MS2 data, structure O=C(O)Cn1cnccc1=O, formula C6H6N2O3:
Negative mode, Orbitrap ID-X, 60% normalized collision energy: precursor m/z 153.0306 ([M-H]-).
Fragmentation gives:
Tall: m/z 41.9983 [CNO-] 81.0218
Medium: m/z 40.0191 67.0301 [C3H3N2-] 81.0457 [C4H5N2-] 95.0252 [C4H3N2O-]
